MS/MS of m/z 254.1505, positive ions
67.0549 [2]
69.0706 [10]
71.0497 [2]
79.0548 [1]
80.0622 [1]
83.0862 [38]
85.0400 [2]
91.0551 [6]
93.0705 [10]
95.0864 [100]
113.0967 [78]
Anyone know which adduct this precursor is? [M+H]+. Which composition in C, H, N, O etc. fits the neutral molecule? C12H19N3O3. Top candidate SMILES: C1(CC)(C(=O)NCc2nc(C)no2)CCOCC1. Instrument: Bruker timsTOF Pro 2. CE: 40 eV. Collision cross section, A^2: 153.5.
